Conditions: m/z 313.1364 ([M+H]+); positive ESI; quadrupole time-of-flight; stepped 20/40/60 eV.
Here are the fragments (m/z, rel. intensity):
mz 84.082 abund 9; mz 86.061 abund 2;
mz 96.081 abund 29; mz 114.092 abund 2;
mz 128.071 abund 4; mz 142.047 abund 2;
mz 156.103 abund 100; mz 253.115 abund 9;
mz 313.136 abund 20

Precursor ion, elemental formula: C15H19F2N2O3+. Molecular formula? C15H18F2N2O3. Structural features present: carboxylic acid; amide; tertiary amine; benzene ring; piperidine; aryl fluoride. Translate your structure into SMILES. O=C(O)CCN1CCCCC1C(=O)Nc1cc(F)cc(F)c1. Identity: 3-{2-[(3,5-difluorophenyl)carbamoyl]piperidin-1-yl}propanoic acid.
